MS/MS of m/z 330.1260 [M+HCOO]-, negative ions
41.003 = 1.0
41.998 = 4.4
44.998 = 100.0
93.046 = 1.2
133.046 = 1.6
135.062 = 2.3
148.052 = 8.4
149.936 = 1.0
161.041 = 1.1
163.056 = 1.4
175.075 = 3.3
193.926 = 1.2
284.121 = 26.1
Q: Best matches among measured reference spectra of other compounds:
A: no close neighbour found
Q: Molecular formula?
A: C16H16FN3O
Q: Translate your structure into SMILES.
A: Cc1cc(CNC(=O)C2CC2c2ccc(F)cc2)ncn1
Q: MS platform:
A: Orbitrap ID-X, MSn scans merged into one pseudo-MS2
Q: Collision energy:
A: stepped or merged NCE 15/20/40/60
